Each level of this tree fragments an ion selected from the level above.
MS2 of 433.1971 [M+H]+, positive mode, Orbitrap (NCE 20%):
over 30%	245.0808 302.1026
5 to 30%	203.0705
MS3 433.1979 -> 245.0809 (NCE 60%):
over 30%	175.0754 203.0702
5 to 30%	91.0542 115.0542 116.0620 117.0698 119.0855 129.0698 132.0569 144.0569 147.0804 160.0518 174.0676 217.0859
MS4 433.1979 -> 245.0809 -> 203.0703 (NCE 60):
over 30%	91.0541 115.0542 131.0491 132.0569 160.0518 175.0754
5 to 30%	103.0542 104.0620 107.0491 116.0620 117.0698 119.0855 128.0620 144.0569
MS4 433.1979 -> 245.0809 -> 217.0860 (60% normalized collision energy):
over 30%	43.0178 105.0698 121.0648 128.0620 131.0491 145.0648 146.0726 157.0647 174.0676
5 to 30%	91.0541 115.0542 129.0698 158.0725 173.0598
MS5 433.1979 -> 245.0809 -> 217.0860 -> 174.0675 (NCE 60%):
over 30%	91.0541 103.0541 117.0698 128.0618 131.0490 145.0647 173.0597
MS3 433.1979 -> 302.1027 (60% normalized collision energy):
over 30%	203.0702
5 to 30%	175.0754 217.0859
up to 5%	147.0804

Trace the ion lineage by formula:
C22H29N2O7+ -(C8H16N2O3)-> C14H13O4+ -(C2H2O)-> C12H11O3+
C22H29N2O7+ -(C8H16N2O3)-> C14H13O4+ -(CO)-> C13H13O3+ -(C2H3O)-> C11H10O2+
C22H29N2O7+ -(C6H13NO2)-> C16H16NO5+
{"formula": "C22H28N2O7", "name": "EiM07-28458", "smiles": "Cc1c(CCC(=O)NCC(=O)NC(CC(C)C)C(=O)O)c(=O)oc2c(C)c(O)ccc12"}
